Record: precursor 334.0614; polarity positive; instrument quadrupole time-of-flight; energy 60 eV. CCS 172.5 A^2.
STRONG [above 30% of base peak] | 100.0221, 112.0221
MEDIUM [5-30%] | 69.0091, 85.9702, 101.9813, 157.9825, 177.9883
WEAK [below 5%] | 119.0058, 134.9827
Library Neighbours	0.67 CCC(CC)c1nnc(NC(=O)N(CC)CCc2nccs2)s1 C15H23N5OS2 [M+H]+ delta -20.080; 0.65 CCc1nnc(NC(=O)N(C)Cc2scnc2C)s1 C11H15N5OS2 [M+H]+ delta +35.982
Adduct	[M+H]+
Formula	C11H13F2N5OS2
Fragments	177.9883 C4H2F2N3OS+; 112.0221 C5H6NS+; 100.0221 C4H6NS+
Groups	urea; thiazole
Name	1-[5-(difluoromethyl)-1,3,4-thiadiazol-2-yl]-3-ethyl-3-[2-(1,3-thiazol-2-yl)ethyl]urea
Smiles	N(CC)(CCc1nccs1)C(=O)Nc1nnc(C(F)F)s1
